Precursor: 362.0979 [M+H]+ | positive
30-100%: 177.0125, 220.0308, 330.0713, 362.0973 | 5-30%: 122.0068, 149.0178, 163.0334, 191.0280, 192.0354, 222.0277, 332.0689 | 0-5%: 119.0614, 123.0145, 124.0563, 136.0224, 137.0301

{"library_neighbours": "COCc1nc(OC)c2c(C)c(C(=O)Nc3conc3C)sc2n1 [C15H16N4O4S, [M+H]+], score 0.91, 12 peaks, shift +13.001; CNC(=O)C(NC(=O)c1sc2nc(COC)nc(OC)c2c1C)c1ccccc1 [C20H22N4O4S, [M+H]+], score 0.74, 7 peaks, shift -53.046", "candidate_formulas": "C17H13F6NO (+1.4 ppm), C17H16FN3O3S (+2.7 ppm), C12H11N9O5 (+6.4 ppm); 109 CHNOPSFCl formulas within 10 ppm", "formula": "C17H16FN3O3S", "precursor_ion": "C17H17FN3O3S+", "fragments": "330.0713 C16H13FN3O2S+, 192.0354 C9H8N2OS+", "smiles": "COCc1nc(OC)c2c(C)c(C(=O)Nc3ccc(F)cc3)sc2n1", "name": "N-(4-fluorophenyl)-4-methoxy-2-(methoxymethyl)-5-methylthieno[2,3-d]pyrimidine-6-carboxamide", "instrument": "Bruker timsTOF Pro 2", "collision_energy": "stepped 20/40/60 eV", "ccs": "187.4"}
